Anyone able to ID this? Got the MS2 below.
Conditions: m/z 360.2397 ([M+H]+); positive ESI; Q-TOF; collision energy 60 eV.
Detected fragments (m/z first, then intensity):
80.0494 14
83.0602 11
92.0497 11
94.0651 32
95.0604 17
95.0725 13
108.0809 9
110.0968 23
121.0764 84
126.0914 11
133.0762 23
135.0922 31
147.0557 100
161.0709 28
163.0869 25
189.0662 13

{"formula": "C19H29N5O2", "smiles": "CCN1C(=O)CCC(C(=O)NCC2=CCN(C)CC2)C1c1ccnn1C"}
